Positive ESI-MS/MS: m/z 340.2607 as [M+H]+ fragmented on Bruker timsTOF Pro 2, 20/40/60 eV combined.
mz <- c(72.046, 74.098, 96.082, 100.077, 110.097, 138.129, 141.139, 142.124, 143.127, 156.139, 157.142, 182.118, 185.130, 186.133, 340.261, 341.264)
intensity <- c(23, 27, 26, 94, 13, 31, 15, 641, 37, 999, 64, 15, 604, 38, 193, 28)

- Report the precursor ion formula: C18H34N3O3+
- m/z 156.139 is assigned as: C9H18NO+
- Formula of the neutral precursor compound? C18H33N3O3
- Anyone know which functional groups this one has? amide; urea; piperidine
- Propose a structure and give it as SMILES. CCN(CC)C(=O)CCCNC(=O)N1CCCC2(CCCCO2)C1
